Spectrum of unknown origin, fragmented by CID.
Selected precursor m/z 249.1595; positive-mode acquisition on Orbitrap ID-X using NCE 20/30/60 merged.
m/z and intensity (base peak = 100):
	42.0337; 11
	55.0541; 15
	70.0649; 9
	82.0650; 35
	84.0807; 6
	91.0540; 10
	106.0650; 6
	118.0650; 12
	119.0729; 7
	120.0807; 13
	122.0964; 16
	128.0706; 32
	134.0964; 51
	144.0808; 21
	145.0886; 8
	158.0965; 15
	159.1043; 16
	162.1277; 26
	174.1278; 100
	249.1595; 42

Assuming [M+H]+, what neutral mass results? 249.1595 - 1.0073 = 248.1522 Da.
5 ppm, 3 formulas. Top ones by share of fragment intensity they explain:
C14H20N2O2 -1.0 ppm, 100%
C9H21ClN6 +2.4 ppm, 19%
C7H20N8S -3.8 ppm, 19%
With C14H20N2O2, the peak at m/z 174.1278 becomes C12H16N+; with C9H21ClN6 it stays unassigned.
Record: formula C14H20N2O2; mass accuracy -1.0 ppm; RDBE 6; chosen by fragment support.
Interpretation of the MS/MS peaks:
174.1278 C12H16N+, loss of glycine (C2H5NO2)
162.1277 C11H16N+, loss of C3H5NO2
134.0964 C9H12N+, loss of C5H9NO2
128.0706 C6H10NO2+, loss of C8H11N
82.0650 C5H8N+, loss of C9H13NO2
Product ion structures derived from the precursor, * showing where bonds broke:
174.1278 *Cc1ccccc1N(C)CC(*)CC
162.1277 *c1ccccc1N(C)CC(*)CC
134.0964 *Cc1ccccc1N(C)C*
82.0650 *C(CC)CN(*)C
What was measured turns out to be CCC1CN(C)c2ccccc2CN1CC(=O)O, i.e. C14H20N2O2.
